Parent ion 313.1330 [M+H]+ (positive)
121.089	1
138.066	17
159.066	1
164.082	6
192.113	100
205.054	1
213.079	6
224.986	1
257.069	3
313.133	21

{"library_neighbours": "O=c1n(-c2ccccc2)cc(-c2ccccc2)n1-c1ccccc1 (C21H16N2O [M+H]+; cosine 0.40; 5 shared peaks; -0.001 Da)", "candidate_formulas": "C13H20N4O3S (+0.4 ppm), C14H26Cl2O3 (-0.6 ppm), C13H17F5N2O (-1.2 ppm), C21H16N2O (-1.7 ppm), C14H13FN8 (+3.2 ppm); 20 CHNOPSFCl formulas within 5 ppm", "formula": "C13H20N4O3S", "fragments": "192.113 C10H14N3O+, 164.082 C8H10N3O+, 138.066 C6H8N3O+", "smiles": "COc1nccnc1N1CCCC(NS(=O)(=O)C2CC2)C1", "instrument": "Orbitrap ID-X", "collision_energy": "30% (normalized)"}
